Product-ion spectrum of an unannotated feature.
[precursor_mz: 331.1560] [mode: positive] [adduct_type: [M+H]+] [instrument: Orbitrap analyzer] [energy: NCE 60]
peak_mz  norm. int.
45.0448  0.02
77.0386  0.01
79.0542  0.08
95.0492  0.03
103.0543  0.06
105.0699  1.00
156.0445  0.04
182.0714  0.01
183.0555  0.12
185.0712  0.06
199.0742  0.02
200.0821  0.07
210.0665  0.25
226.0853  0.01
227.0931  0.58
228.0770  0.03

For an [M+H]+ ion, the uncharged species has mass 331.1560 - 1.0073 = 330.1487 Da.
28 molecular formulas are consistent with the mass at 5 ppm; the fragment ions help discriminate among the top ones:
C12H20ClFN8 +1.1 ppm, 97%
C17H19FN4O2 -1.5 ppm, 100%
C20H18N4O +2.0 ppm, 99%
Result: C20H18N4O (+2.0 ppm, RDBE 14). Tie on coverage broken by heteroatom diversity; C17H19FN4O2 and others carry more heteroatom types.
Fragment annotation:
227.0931 C12H11N4O+, loss of C8H8
210.0665 C12H8N3O+, loss of C8H11N
105.0699 C8H9+, loss of C12H10N4O
103.0543 C8H7+, loss of C12H12N4O
79.0542 C6H7+, loss of C14H12N4O
Here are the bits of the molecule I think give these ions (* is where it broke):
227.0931 *Nc1ncnc2[nH]c(-c3ccc(O)cc3)cc12
210.0665 *c1ncnc2[nH]c(-c3ccc(O)cc3)cc12
105.0699 *C(C)c1ccccc1
103.0543 *C(C)c1ccccc1
Structure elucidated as CC(Nc1ncnc2[nH]c(-c3ccc(O)cc3)cc12)c1ccccc1; its formula is C20H18N4O.
